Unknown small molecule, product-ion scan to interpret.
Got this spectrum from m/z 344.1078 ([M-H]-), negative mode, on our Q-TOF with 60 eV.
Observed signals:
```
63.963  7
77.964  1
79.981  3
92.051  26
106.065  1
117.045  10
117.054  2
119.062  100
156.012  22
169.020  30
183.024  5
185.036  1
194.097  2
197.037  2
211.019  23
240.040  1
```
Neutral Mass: 345.1147
Precursor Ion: C17H18N3O3S-
Fragments: 169.020 C7H7NO2S-; 156.012 C6H6NO2S-; 119.062 C7H7N2-; 117.045 C7H5N2-; 63.963 O2S-
Formula: C17H19N3O3S
Rdbe: 10
Groups: sulfonamide; urea; benzene ring
Smiles: NS(=O)(=O)c1ccc(CNC(=O)N2CCC2c2ccccc2)cc1
